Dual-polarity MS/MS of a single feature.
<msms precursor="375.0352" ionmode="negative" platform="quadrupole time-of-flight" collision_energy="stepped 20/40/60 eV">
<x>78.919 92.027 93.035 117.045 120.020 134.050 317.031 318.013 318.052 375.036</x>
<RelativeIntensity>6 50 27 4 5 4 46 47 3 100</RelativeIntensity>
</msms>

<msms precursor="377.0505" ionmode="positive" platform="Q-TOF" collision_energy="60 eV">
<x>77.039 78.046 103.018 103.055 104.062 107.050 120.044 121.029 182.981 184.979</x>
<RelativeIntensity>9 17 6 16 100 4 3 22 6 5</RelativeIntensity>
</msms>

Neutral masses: 376.0425 from 375.0352 as [M-H]-, 376.0432 from 377.0505 as [M+H]+.
1. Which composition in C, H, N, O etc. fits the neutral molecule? C17H17BrN2O3
2. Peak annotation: from the [M-H]- precursor, 318.013 C15H13BrNO2-; 317.031 C15H14BrN2O-; 93.035 C6H5O-; 92.027 C6H4O-; 78.919 Br-
3. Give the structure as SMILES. CC(NC(=O)c1ccc(OCC(N)=O)cc1)c1ccc(Br)cc1
4. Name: N-[1-(4-bromophenyl)ethyl]-4-(carbamoylmethoxy)benzamide
